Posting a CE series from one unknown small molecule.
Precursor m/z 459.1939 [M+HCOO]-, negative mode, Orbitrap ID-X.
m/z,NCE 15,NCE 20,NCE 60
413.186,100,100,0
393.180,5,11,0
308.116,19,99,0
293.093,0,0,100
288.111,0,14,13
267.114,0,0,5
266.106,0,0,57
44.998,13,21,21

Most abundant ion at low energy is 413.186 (C23H26FN2O4-); at high energy it is 293.093 (C17H13N2O3-).
{"formula": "C23H27FN2O4", "class": "Benzenoids > Benzene and substituted derivatives > Benzoic acids and derivatives", "smiles": "CC(=O)Nc1c(F)cc(C(=O)NC2CCC(O)CC2)cc1OC(C)c1ccccc1"}
